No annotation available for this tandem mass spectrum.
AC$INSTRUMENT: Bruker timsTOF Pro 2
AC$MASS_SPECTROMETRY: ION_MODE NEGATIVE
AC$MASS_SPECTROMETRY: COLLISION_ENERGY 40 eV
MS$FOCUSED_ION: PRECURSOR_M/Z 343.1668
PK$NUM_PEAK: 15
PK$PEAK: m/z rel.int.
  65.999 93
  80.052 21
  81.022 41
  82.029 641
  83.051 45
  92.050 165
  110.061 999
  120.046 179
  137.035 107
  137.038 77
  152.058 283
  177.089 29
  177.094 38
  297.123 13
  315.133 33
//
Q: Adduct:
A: [M-H]-
Q: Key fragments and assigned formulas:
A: 152.058 C7H8N2O2-, 137.035 C6H5N2O2-, 120.046 C7H6NO-, 110.061 C6H8NO-, 92.050 C6H6N-, 83.051 C5H7O-, 82.029 C4H4NO-, 81.022 C4H3NO-
Q: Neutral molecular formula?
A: C19H24N2O4
Q: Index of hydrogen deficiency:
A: 9
Q: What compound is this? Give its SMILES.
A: CCc1noc(C)c1C(=O)NCc1cccc(OCC2CCCO2)c1
